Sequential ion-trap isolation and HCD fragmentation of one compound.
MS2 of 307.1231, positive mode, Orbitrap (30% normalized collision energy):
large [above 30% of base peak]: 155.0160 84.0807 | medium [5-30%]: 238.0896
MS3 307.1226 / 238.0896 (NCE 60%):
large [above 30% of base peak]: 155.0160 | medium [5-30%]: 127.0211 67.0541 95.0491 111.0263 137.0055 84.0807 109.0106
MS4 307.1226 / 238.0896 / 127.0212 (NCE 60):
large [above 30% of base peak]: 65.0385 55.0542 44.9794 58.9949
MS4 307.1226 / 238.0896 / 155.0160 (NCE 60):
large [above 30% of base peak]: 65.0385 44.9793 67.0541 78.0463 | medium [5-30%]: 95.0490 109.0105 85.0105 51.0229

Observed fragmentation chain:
C14H19N4O2S+, minus C2H3N3 gives C12H16NO2S+, minus C6H9NO gives C6H7OS+
C14H19N4O2S+, minus C2H3N3 gives C12H16NO2S+, minus C5H9N gives C7H7O2S+
ADDUCT	[M+H]+
FORMULA	C14H18N4O2S
NAME	5-methyl-4-{[3-(1H-1,2,4-triazol-1-yl)piperidin-1-yl]methyl}thiophene-2-carboxylic acid
SMILES	Cc1sc(C(=O)O)cc1CN1CCCC(n2cncn2)C1
